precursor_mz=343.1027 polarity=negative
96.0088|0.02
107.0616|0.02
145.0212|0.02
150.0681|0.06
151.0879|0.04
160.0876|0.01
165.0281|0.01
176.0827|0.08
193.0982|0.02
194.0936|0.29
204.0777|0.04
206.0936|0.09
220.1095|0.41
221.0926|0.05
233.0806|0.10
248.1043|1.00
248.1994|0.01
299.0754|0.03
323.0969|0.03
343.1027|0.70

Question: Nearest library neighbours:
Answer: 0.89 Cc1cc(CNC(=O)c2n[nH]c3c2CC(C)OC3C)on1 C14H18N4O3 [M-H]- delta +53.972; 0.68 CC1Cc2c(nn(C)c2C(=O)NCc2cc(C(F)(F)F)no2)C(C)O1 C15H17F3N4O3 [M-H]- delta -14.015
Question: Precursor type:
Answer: [M-H]-
Question: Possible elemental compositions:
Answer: C14H15F3N4O3 (+1.0 ppm), C11H25ClN4O2S2 (-2.2 ppm), C10H14F2N10S (+2.3 ppm), C14H18F2N4O2S (-5.5 ppm); 82 CHNOPSFCl formulas within 10 ppm
Question: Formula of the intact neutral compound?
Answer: C14H15F3N4O3
Question: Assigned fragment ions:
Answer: 206.0936 C10H12N3O2-, 194.0936 C9H12N3O2-, 176.0827 C9H10N3O-, 151.0879 C8H11N2O-
Question: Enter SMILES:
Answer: CC1Cc2c(C(=O)NCc3cc(C(F)(F)F)no3)n[nH]c2C(C)O1
Question: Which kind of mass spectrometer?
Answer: Bruker timsTOF Pro 2
Question: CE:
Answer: 20 eV
Question: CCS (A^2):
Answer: 179.0
